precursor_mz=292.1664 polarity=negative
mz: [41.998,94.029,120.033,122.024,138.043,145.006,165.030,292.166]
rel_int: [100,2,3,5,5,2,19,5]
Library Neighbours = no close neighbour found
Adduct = [M-H]-
Formula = C15H23N3O3
Smiles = Cc1[nH]c(=O)[nH]c(=O)c1CC(=O)N1CC(C)CCCC1C
Instrument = Orbitrap ID-X
Collision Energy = NCE 45
